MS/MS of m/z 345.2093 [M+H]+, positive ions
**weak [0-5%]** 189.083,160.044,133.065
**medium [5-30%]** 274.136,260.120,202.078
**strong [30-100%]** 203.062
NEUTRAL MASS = 344.2012
CANDIDATE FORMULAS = C19H25FN4O (+2.3 ppm), C19H33FS2 (+3.6 ppm), C20H34Cl2 (-5.0 ppm); 32 CHNOPSFCl formulas within 10 ppm
FORMULA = C19H25FN4O
FRAGMENTS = 274.136 C15H17FN3O+, 260.120 C14H15FN3O+, 203.062 C11H8FN2O+
RDBE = 9
SMILES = CCC1CN(C)CCCN1C(=O)c1cc(C)n(-c2cccc(F)c2)n1
NAME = 2-ethyl-1-[1-(3-fluorophenyl)-5-methyl-1H-pyrazole-3-carbonyl]-4-methyl-1,4-diazepane
INSTRUMENT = Bruker timsTOF Pro 2
COLLISION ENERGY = 40 eV
CCS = 180.6
